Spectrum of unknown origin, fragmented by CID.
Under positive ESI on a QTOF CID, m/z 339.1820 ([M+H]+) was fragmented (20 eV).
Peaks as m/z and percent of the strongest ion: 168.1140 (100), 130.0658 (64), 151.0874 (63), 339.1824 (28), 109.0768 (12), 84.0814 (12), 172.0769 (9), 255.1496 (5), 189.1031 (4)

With [M+H]+ as the ion type, we get M = 339.1820 - 1.0073 = 338.1747.
Formula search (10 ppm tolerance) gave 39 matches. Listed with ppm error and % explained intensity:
C19H22N4O2 +1.3 ppm, 100%
C16H23FN4O3 -2.1 ppm, 98%
C14H23ClN8 +3.9 ppm, 98%
C12H19FN10O +5.9 ppm, 100%
Fragment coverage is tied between C19H22N4O2 and C12H19FN10O; the assignment is C19H22N4O2 (+1.3 ppm, RDBE 11).
Here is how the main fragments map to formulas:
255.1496 C16H19N2O+, loss of C3H4N2O
189.1031 C11H13N2O+, loss of C8H10N2O
172.0769 C11H10NO+, loss of C8H13N3O
168.1140 C8H14N3O+, loss of C11H9NO
151.0874 C8H11N2O+, loss of C11H12N2O
130.0658 C9H8N+, loss of C10H15N3O2; indolylmethyl (quinolinium)
109.0768 C6H9N2+, loss of C13H14N2O2
84.0814 C5H10N+, loss of C14H13N3O2
Cleaved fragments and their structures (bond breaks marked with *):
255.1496 *C1(NC(=O)CCc2c[nH]c3ccccc23)CCCC1
189.1031 *NC(=O)CCc1c[nH]c2ccccc12
172.0769 *C(=O)CCc1c[nH]c2ccccc12
168.1140 *NC1(c2noc(C)n2)CCCC1
Identification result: 3-(1H-indol-3-yl)-N-[1-(5-methyl-1,2,4-oxadiazol-3-yl)cyclopentyl]propanamide (C19H22N4O2) with SMILES Cc1nc(C2(NC(=O)CCc3c[nH]c4ccccc34)CCCC2)no1.
